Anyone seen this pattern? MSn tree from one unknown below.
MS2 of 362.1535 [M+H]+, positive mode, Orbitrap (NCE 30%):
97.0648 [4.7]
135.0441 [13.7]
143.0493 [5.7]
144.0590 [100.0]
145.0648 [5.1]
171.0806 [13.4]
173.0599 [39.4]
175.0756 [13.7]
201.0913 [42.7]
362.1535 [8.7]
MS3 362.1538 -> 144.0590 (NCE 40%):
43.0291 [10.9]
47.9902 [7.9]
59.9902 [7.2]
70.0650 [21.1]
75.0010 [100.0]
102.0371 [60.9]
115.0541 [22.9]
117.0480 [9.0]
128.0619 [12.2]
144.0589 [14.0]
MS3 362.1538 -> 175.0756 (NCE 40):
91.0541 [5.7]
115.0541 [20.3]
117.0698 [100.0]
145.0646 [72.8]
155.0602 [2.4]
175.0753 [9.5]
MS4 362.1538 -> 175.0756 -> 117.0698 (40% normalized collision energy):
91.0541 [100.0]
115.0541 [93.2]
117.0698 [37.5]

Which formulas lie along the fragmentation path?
C18H24N3O3S+ -(C13H14O3)-> C5H10N3S+
C18H24N3O3S+ -(C7H13N3OS)-> C11H11O2+ -(C2H2O2)-> C9H9+
formula: C18H23N3O3S
smiles: c1(C2(CNc3nc(CCC)ns3)CCOCC2)ccc2c(c1)OCO2
